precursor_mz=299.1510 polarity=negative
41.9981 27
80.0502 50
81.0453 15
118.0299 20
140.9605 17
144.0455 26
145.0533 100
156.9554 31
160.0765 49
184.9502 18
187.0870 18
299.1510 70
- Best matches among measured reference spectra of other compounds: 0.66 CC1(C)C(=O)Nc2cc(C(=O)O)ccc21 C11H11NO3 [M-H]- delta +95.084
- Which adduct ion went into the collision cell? [M-H]-
- What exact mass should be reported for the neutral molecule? 300.1586
- Suggest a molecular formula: C16H20N4O2
- Fragmentation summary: 160.0765 C10H10NO-; 145.0533 C9H7NO-; 80.0502 C5H6N-
- Diagnostic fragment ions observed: 41.9981 = cyanate
- Groups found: amide; methoxy; aniline nitrogen; benzene ring; piperazine; pyrazole
- Please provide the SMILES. n1cc(C)c(C(=O)N2CCN(c3cccc(OC)c3)CC2)[nH]1
- Instrument: Orbitrap ID-X, MSn scans merged into one pseudo-MS2
- Energy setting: NCE 20/30/40/60 merged
